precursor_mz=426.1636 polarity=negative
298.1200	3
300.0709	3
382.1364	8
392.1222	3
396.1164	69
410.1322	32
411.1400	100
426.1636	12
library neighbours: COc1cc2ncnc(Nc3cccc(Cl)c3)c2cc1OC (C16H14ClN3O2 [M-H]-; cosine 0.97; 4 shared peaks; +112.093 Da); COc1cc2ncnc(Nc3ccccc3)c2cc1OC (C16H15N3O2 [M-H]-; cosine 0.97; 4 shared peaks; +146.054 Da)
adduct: [M-H]-
candidate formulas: C23H23F2N3O3 (+0.3 ppm), C26H25N3OS (-2.2 ppm), C13H29F4N5O2S2 (+2.3 ppm), C18H27ClFN7S (-2.9 ppm), C21H23ClFN7 (+5.0 ppm); 75 CHNOPSFCl formulas within 5 ppm
formula: C23H23F2N3O3
fragments: 411.1400 C22H19F2N3O3-; 410.1322 C22H18F2N3O3-; 396.1164 C21H16F2N3O3-; 382.1364 C21H18F2N3O2-; 298.1200 C16H16N3O3-
neutral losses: CH3 (a methyl radical) to 411.1400
groups: amide; methoxy; aniline nitrogen; benzene ring; pyridine; piperidine; aryl fluoride
smiles: COc1cc2nc(C(=O)N3CCCCC3)cc(Nc3ccc(F)c(F)c3)c2cc1OC
name: N-(3,4-DIFLUOROPHENYL)-6,7-DIMETHOXY-2-(PIPERIDINE-1-CARBONYL)QUINOLIN-4-AMINE
instrument: Orbitrap ID-X
collision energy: NCE 45
